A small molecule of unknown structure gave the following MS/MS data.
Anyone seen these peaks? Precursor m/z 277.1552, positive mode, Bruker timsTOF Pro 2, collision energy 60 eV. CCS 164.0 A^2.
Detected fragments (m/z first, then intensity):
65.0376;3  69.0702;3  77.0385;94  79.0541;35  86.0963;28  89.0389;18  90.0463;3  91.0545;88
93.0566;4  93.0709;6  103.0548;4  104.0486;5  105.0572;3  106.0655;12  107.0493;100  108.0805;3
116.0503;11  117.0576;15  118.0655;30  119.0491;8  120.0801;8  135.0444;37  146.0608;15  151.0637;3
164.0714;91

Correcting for [M+H]+, the parent compound comes out at 277.1552 - 1.0073 = 276.1479 Da.
Formula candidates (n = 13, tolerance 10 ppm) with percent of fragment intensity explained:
C8H20N8OS -0.6 ppm, 83%
C15H20N2O3 +1.9 ppm, 100%
C9H21N6O2P +5.7 ppm, 65%
C13H17FN6 -7.1 ppm, 77%
C8H17FN8O2 +7.5 ppm, 82%
Chosen: C15H20N2O3. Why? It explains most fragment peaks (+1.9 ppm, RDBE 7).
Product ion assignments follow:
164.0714 C9H10NO2+, loss of C6H11NO
107.0493 C7H7O+, loss of C8H14N2O2
91.0545 C7H7+, loss of C8H14N2O3
79.0541 C6H7+, loss of C9H14N2O3
77.0385 C6H5+, loss of C9H16N2O3; phenyl
Which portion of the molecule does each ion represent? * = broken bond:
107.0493 *c1cccc(OC)c1
79.0541 *c1cccc(*)c1
77.0385 *c1cccc(*)c1
Answer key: 3-acetamido-N-[1-(3-methoxyphenyl)cyclopropyl]propanamide (C15H20N2O3); SMILES COc1cccc(C2(NC(=O)CCNC(C)=O)CC2)c1
